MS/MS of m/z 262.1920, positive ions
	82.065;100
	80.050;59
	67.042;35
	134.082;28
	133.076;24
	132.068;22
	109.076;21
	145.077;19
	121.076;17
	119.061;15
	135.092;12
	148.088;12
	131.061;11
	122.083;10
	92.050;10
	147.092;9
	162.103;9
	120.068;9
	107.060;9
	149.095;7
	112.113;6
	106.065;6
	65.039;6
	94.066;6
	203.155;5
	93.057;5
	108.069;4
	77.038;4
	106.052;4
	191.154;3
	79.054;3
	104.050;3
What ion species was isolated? [M+H]+. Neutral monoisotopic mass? 261.1841. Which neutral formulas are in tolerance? C12H24FN3O2 (-2.0 ppm), C15H23N3O (+2.3 ppm), C13H28NO2P (-4.0 ppm); 5 CHNOPSFCl formulas within 10 ppm. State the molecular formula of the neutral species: C15H23N3O. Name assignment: 1-[2-(3,3-dimethylbutyl)-5H,6H,7H,8H-pyrido[4,3-d]pyrimidin-6-yl]ethan-1-one. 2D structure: CC(=O)N1CCc2nc(CCC(C)(C)C)ncc2C1. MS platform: Bruker timsTOF Pro 2. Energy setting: 60 eV. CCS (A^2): 171.3.
